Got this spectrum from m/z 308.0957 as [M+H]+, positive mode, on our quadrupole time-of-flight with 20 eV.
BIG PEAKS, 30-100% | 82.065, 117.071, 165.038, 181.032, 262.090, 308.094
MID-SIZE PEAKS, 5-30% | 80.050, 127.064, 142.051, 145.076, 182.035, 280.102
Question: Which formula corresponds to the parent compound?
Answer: C15H17NO4S
Question: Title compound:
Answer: (2S)-2-(2,3-dihydro-1H-indene-5-sulfonamido)hex-5-ynoic acid
Question: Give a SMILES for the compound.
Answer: C#CCCC(NS(=O)(=O)c1ccc2c(c1)CCC2)C(=O)O
